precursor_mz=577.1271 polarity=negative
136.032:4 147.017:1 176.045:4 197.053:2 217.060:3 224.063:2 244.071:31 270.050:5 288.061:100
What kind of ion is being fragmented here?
[2M-H]-
Top-ranked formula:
C11H10F3N3O3
Connectivity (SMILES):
O=C(O)C1CC1C(=O)NCc1nccc(C(F)(F)F)n1
Instrument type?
Bruker timsTOF Pro 2
CE:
20/40/60 eV combined
Collision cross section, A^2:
216.2
